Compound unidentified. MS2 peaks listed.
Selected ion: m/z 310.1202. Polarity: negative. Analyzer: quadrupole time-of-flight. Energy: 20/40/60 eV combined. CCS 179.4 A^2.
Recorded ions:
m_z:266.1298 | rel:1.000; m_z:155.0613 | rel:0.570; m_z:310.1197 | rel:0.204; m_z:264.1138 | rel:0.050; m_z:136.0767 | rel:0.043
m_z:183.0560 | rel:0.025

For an [M-H]- ion, the uncharged species has mass 310.1202 + 1.0073 = 311.1275 Da.
Neutral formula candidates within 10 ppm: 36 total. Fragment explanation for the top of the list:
C9H19ClFN7O2 +0.6 ppm, 99%
C8H19FN7O3P +1.2 ppm, 100%
C17H17N3O3 +1.6 ppm, 100%
Equal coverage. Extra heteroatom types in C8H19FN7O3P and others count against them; C17H17N3O3 stands (+1.6 ppm, RDBE 11).
Key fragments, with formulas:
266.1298 C16H16N3O-, loss of carbon dioxide (CO2)
264.1138 C16H14N3O-, loss of formic acid (or H2O + CO) (CH2O2)
155.0613 C10H7N2-, loss of C7H9NO3
Note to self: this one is O=C(O)C1CCCCN1C(=O)c1cnc(-c2ccccc2)nc1, C17H17N3O3.
